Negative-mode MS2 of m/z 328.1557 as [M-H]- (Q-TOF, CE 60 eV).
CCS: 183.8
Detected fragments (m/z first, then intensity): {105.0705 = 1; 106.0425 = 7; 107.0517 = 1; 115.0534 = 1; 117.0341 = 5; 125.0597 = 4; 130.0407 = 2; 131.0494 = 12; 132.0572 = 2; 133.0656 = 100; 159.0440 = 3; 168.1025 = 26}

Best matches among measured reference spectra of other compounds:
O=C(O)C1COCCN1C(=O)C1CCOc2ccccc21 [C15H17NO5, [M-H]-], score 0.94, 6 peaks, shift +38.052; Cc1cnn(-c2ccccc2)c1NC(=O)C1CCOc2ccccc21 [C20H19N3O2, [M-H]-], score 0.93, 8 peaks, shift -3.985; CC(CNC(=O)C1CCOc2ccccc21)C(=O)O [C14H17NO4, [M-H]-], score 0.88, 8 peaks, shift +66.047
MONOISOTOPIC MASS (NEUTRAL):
329.1627
What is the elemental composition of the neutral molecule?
C19H23NO4
Identify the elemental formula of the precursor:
C19H22NO4-
Assigned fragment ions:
168.1025 C9H14NO2-, 133.0656 C9H9O-, 131.0494 C9H7O-, 117.0341 C8H5O-, 106.0425 C7H6O-
How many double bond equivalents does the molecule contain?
9
Can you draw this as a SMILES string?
C1COc2ccccc2C1C(=O)N1CC2CCCCC2(C(=O)O)C1
